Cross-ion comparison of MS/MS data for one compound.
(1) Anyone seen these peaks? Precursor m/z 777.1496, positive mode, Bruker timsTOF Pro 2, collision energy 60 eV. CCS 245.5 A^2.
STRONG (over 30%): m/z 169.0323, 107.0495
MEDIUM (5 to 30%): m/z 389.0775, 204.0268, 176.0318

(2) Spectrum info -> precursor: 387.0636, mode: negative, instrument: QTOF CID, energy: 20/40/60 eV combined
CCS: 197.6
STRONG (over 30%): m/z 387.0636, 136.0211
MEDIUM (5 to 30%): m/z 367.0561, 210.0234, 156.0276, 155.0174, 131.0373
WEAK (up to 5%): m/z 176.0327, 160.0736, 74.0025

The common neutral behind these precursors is 388.0712 from 777.1496 as [2M+H]+, 388.0709 from 387.0636 as [M-H]-.
Q: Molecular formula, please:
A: C16H15F3N2O4S
Q: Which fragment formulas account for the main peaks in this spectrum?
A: from the [M-H]- precursor, 367.0561 C16H13F2N2O4S-, 210.0234 C9H8NO3S-, 176.0327 C7H5F3NO-, 155.0174 C7H7O2S-, 131.0373 C8H5NO-
Q: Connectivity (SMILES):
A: CS(=O)(=O)c1ccc(CNC(=O)c2cccc(OCC(F)(F)F)n2)cc1
Q: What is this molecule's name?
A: N-[(4-methanesulfonylphenyl)methyl]-6-(2,2,2-trifluoroethoxy)pyridine-2-carboxamide
